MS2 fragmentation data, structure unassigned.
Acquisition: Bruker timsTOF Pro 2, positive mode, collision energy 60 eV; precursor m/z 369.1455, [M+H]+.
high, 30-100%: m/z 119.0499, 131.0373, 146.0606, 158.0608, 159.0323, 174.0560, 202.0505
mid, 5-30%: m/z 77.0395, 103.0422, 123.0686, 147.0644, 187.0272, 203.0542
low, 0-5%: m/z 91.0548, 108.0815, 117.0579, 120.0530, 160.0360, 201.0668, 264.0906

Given [M+H]+, one obtains M = 369.1455 - 1.0073 = 368.1382 Da.
We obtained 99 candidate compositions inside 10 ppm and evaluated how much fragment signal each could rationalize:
C17H21FN2O6 -0.4 ppm, 95%
C13H20N8O3S +0.9 ppm, 98%
C20H20N2O5 +2.7 ppm, 96%
C18H22F2N2O2S +3.3 ppm, 99%
C18H17FN6O2 -4.0 ppm, 92%
Tie-break: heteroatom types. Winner C20H20N2O5 (+2.7 ppm, RDBE 12); runner-up C18H22F2N2O2S needs more element kinds.
Diagnostic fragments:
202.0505 C11H8NO3+, loss of C9H13NO2
174.0560 C10H8NO2+, loss of C10H13NO3
159.0323 C9H5NO2+, loss of C11H16NO3
158.0608 C10H8NO+, loss of C10H13NO4
146.0606 C9H8NO+, loss of C11H13NO4
131.0373 C8H5NO+, loss of C12H16NO4
123.0686 C7H9NO+, loss of C13H12NO4
119.0499 C8H7O+, loss of C12H14N2O4
103.0422 C7H5N+, loss of C13H16NO5
Fragment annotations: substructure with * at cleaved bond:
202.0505 *C(=O)c1cnc2cc(OC)ccc2c1O
174.0560 *c1cnc2cc(OC)ccc2c1O
159.0323 *Oc1ccc2c(O)c(*)cnc2c1
158.0608 *c1cnc2cc(OC)ccc2c1*
Formula C20H20N2O5 - structure COc1ccc2c(O)c(C(=O)N3CCOC(c4ccc(C)o4)C3)cnc2c1.
